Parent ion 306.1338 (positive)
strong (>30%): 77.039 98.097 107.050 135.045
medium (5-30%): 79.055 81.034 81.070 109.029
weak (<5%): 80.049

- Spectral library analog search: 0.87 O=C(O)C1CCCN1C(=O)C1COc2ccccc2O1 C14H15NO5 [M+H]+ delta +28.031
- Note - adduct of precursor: [M+H]+
- Possible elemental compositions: C16H19NO5 (+0.7 ppm), C17H23NS2 (-2.2 ppm), C14H18F3NO3 (+8.7 ppm), C16H20ClN3O (-9.7 ppm); 30 CHNOPSFCl formulas within 10 ppm
- Elemental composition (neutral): C16H19NO5
- Can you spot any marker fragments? 77.039 = phenyl
- Translate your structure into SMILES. O=C(NC1(C(=O)O)CCCCC1)C1COc2ccccc2O1
- Instrument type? Bruker timsTOF Pro 2
- CE: 60 eV
- CCS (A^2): 162.4
